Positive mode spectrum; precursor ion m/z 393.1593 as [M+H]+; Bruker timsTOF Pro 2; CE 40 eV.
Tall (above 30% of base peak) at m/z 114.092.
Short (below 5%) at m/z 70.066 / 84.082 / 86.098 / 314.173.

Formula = C18H24N4O4S
Name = 4-(methanesulfonylmethyl)-N-{1-[2-(morpholin-4-yl)ethyl]-1H-pyrazol-4-yl}benzamide
Smiles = CS(=O)(=O)Cc1ccc(C(=O)Nc2cnn(CCN3CCOCC3)c2)cc1
